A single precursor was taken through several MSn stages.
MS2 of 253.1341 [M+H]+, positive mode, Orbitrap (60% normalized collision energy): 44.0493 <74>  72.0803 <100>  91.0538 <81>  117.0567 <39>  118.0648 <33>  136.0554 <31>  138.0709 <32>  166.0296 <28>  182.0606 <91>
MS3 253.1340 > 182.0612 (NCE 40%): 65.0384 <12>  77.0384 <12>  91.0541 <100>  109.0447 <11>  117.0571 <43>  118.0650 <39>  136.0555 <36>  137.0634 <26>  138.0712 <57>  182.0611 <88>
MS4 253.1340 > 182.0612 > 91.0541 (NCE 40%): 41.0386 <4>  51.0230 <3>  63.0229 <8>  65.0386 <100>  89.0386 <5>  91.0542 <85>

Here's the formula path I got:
C13H18FN2O2+ -(C4H9N)-> C9H9FNO2+
Formula: C13H17FN2O2
Smiles: C1CN(CC)CCN1c1ccc(C(=O)O)cc1F
